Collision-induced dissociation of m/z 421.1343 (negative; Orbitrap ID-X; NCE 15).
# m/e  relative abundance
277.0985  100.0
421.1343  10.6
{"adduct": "[M+Cl]-", "neutral_mass": "386.1642", "candidate_formulas": "C15H27N6O2PS (-1.3 ppm), C21H23FN2O4 (+1.8 ppm), C18H30ClF3OS (-2.3 ppm), C17H27F4O3P (+3.9 ppm); 47 CHNOPSFCl formulas within 5 ppm", "formula": "C21H23FN2O4", "fragments": "277.0985 C17H13N2O2-", "smiles": "CC(NC(=O)C(Cc1ccccc1)NC(=O)OCc1ccccc1)C(=O)CF"}
